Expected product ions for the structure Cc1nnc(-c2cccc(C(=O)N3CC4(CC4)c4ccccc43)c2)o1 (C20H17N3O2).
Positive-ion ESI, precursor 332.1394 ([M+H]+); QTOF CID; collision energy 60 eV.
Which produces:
187.0509|7%, 165.0679|5%, 159.0557|16%, 150.0426|6%, 144.0810|4%, 130.0415|5%, 128.0619|2%, 122.0479|3%, 118.0292|36%, 104.0262|2%, 103.0539|9%, 102.0467|12%, 90.0342|100%, 77.0387|11%, 63.0229|4%
